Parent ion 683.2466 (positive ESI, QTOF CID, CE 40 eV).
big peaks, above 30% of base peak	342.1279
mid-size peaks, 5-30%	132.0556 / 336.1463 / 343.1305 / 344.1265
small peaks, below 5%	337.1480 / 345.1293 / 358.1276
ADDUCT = [2M+H]+
NEUTRAL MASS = 341.1198
FORMULA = C18H19N3O2S
PRECURSOR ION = C36H39N6O4S2+
NAME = 1-(3-{6-methylimidazo[1,2-a]pyridin-2-yl}benzenesulfonyl)pyrrolidine
SMILES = C1CCN(S(=O)(=O)c2cccc(-c3cn4cc(C)ccc4n3)c2)C1
